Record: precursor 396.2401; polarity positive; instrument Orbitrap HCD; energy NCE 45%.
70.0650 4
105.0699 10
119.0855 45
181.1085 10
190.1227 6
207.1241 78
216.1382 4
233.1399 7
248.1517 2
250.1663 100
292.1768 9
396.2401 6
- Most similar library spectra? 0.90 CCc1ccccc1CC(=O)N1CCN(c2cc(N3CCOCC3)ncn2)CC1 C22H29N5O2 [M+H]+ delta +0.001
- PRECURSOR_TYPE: [M+H]+
- Neutral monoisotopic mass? 395.2321
- Candidate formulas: C22H29N5O2 (+1.8 ppm), C19H33ClF3N3 (+3.3 ppm), C17H30ClN9 (+3.9 ppm); 18 CHNOPSFCl formulas within 5 ppm
- Write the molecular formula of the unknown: C22H29N5O2
- Please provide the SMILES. CCc1cccc(CC(=O)N2CCN(c3cc(N4CCOCC4)ncn3)CC2)c1
